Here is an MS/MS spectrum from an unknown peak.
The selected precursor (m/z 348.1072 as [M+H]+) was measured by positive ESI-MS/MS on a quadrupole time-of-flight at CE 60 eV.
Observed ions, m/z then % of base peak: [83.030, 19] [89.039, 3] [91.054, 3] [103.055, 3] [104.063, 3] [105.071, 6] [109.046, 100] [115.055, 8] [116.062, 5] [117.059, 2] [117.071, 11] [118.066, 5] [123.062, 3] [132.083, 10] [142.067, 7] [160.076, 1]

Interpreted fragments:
116.062 C9H8+, 109.046 C7H6F+, 104.063 C8H8+
Note: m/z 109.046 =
C7H6F+
Neutral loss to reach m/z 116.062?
C9H11FNO3S
Fingerprint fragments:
109.046 = fluorobenzyl, 91.054 = benzyl/tropylium
Formula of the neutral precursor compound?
C18H18FNO3S
In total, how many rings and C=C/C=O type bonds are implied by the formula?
10
What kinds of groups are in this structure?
amide, benzene ring, aryl fluoride
In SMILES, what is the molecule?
C1Cc2ccccc2CN1C(=O)CS(=O)(=O)Cc1cccc(F)c1
